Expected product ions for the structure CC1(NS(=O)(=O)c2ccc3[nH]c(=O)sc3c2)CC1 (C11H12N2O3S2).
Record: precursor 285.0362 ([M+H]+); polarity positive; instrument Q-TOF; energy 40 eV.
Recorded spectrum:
strong (>30%): 150.001 122.006 [C6H4NS+]
medium (5-30%): 165.997 138.002 106.028 94.994 88.076 70.065 [C4H8N+]
weak (<5%): 178.006 153.070 131.069 78.035
CCS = 224.2
